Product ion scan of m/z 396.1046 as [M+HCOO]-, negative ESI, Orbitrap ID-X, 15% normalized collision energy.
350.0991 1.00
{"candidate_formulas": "C13H19F2N3O4S (-0.1 ppm), C14H23FNO4PS (-1.6 ppm), C13H22ClF4NOS (+4.9 ppm); 44 CHNOPSFCl formulas within 5 ppm", "formula": "C13H19F2N3O4S", "smiles": "Cc1nn(C)c(S(=O)(=O)N2CCCC(CC(=O)O)C2)c1C(F)F"}
